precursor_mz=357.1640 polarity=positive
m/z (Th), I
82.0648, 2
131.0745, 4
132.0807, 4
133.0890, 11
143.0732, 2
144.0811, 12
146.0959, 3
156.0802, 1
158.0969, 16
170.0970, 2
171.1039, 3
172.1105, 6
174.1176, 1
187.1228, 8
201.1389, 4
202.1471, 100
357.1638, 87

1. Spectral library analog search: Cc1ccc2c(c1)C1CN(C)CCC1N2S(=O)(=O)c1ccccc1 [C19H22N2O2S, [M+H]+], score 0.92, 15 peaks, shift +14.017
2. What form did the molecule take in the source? [M+H]+
3. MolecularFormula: C20H24N2O2S
4. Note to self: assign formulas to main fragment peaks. 202.1471 C13H18N2+, 158.0969 C11H12N+, 144.0811 C10H10N+
5. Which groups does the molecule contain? tertiary amine, aniline nitrogen, sulfonamide, benzene ring, piperidine
6. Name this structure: 2,8-dimethyl-5-(4-methylbenzenesulfonyl)-1H,2H,3H,4H,4aH,5H,9bH-pyrido[4,3-b]indole
7. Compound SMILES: Cc1ccc(S(=O)(=O)N2c3ccc(C)cc3C3CN(C)CCC32)cc1
8. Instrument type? Bruker timsTOF Pro 2
9. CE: 20/40/60 eV combined
10. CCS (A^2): 184.3
